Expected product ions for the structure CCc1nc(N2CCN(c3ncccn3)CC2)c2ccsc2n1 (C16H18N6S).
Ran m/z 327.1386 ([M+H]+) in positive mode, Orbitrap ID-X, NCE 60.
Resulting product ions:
data = [(148.0868, 999), (206.0747, 429), (122.0711, 213), (179.0638, 211), (97.0395, 192), (133.0633, 166), (163.0325, 133), (151.0323, 91), (125.0167, 90), (106.0399, 84), (191.0509, 82), (95.0602, 62), (96.0442, 59), (80.0493, 57), (190.0435, 50), (131.0602, 44), (178.0561, 43), (96.0554, 37), (165.0481, 36), (119.0604, 30)]
